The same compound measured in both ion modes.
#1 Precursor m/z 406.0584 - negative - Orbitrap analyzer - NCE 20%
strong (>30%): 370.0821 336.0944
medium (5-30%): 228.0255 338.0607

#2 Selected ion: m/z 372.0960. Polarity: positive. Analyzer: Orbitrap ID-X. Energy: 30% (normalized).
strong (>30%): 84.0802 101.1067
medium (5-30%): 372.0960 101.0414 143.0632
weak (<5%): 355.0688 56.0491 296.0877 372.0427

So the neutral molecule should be 371.0890 from 406.0584 as [M+Cl]-; 371.0887 from 372.0960 as [M+H]+.
Predicted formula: C14H15F6N3S. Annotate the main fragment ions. from the [M+H]+ precursor, 355.0688 C14H13F6N2S+, 143.0632 C6H11N2S+, 101.1067 C5H13N2+, 84.0802 C5H10N+. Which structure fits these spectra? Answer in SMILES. FC(F)(F)c1cc(NC(=S)NCC2CCCN2)cc(C(F)(F)F)c1.
